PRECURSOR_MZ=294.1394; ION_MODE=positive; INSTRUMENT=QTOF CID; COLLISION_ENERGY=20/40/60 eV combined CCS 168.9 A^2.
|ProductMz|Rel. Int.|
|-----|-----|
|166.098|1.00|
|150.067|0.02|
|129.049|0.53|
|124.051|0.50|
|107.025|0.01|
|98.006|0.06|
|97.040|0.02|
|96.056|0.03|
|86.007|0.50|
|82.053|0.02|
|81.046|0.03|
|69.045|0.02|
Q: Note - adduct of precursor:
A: [M+H]+
Q: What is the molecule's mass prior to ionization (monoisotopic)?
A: 293.1310
Q: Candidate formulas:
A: C10H17F6N3 (-1.9 ppm), C13H19N5OS (+3.7 ppm), C7H19ClF3N7 (-7.3 ppm), C10H15N9O2 (-9.4 ppm); 23 CHNOPSFCl formulas within 10 ppm
Q: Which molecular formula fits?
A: C13H19N5OS
Q: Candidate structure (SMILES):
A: CC(C)c1nn(C)cc1NC(=O)N(C)Cc1nccs1
